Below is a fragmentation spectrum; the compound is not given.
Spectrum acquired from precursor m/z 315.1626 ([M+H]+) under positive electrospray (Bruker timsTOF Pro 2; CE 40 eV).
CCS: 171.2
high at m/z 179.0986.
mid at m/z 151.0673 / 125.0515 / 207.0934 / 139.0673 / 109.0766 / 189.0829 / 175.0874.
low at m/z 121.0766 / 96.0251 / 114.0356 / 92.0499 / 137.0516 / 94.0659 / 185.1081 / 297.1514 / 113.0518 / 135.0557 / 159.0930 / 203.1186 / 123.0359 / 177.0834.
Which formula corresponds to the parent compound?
C17H19FN4O
Resolved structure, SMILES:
Cc1ccc(NC(=O)C2CCCN(c3ccc(F)cn3)C2)nc1
Assigned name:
1-(5-fluoropyridin-2-yl)-N-(5-methylpyridin-2-yl)piperidine-3-carboxamide
